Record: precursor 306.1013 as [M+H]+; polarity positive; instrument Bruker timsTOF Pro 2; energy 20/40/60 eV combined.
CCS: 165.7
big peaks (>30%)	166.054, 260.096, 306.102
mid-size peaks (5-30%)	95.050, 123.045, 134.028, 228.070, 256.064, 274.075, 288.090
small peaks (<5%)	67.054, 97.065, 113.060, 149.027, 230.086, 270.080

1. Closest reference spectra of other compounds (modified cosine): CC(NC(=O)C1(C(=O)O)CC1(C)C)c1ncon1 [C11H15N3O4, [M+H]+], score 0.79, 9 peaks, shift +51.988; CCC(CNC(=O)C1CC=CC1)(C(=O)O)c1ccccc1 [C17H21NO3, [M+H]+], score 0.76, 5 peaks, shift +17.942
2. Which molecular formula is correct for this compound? C12H19NO6S
3. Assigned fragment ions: 260.096 C11H18NO4S+, 166.054 C5H12NO3S+, 95.050 C6H7O+
4. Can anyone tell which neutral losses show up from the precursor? CH2O2 (formic acid (or H2O + CO)) to 260.096
5. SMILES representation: O(C)C1CS(=O)(=O)CC1NC(=O)C1(C(=O)O)CC1(C)C
